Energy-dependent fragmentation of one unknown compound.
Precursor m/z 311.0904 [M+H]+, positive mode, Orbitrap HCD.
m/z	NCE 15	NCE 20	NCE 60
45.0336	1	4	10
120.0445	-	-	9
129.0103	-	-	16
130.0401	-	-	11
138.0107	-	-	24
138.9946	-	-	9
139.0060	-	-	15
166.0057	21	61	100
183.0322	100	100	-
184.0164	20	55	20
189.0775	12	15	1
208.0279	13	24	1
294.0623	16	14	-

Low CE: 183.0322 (C8H8ClN2O+) most intense. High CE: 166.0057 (C8H5ClNO+) most intense.
{"fragments": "208.0279 C9H7ClN3O+; 189.0775 C9H9N4O+; 183.0322 C8H8ClN2O+; 166.0057 C8H5ClNO+; 139.0060 C6H4ClN2+; 138.0107 C7H5ClN+; 45.0336 C2H5O+", "formula": "C13H15ClN4O3", "smiles": "COCCc1nc(CNc2ccc(Cl)cc2C(N)=O)no1"}
